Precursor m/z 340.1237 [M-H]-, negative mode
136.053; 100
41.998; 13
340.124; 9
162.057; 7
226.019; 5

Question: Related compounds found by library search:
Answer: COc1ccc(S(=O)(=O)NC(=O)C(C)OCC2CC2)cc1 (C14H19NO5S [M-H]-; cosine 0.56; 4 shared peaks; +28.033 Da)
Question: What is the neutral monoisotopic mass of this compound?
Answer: 341.1297
Question: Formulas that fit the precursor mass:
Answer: C9H20F5N5OS (+0.3 ppm), C11H22Cl2FN7 (+3.5 ppm), C16H23NO5S (+3.8 ppm), C14H25F2NO2S2 (+4.4 ppm); 27 CHNOPSFCl formulas within 5 ppm
Question: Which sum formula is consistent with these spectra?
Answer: C16H23NO5S
Question: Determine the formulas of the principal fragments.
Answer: 226.019 C9H8NO4S-, 41.998 CNO-
Question: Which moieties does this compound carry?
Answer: amide; methoxy; sulfonamide; benzene ring
Question: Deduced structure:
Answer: COc1ccc(S(=O)(=O)NC(=O)C2CCCOCC2)c(C)c1C
Question: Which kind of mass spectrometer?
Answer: Orbitrap ID-X
Question: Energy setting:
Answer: NCE 45
